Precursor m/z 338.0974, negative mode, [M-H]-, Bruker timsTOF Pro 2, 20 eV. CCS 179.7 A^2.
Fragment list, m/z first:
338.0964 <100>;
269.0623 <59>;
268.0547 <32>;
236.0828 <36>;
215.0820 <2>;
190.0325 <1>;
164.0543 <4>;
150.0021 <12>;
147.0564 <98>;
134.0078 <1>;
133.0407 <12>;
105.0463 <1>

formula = C18H17N3O2S
rdbe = 12
groups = amide, nitrile, thioether, benzene ring, pyridine
smiles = C=CCSc1ccccc1NC(=O)Cn1ccc(C)c(C#N)c1=O
